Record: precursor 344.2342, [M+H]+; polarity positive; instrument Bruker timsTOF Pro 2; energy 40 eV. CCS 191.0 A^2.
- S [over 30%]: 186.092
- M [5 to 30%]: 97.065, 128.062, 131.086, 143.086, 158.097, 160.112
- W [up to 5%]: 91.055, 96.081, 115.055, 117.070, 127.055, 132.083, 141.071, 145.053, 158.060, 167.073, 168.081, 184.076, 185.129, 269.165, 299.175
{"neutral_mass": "343.2260", "precursor_ion": "C20H30N3O2+", "fragments": "186.092 C12H12NO+, 168.081 C12H10N+, 160.112 C11H14N+, 158.097 C11H12N+, 143.086 C11H11+, 131.086 C10H11+, 128.062 C10H8+, 97.065 C6H9O+", "formula": "C20H29N3O2", "smiles": "CN(C)C1(CNC(=O)N2CCC=C(c3ccccc3)C2)CCOCC1"}
